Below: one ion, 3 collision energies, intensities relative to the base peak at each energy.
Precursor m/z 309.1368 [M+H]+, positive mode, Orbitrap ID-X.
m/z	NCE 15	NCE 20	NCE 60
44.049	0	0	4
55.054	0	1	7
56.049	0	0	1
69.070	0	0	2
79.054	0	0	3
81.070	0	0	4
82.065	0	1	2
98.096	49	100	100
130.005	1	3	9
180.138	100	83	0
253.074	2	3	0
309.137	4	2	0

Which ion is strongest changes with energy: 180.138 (C11H18NO+) at the low end, 98.096 (C6H12N+) at the high end.
1. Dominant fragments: 180.138 C11H18NO+, 98.096 C6H12N+
2. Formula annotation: C16H21ClN2O2
3. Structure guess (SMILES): O=C(CC1CC1)N1CCC(COc2ccncc2Cl)CC1
4. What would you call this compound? 1-(4-{[(3-chloropyridin-4-yl)oxy]methyl}piperidin-1-yl)-2-cyclopropylethan-1-one
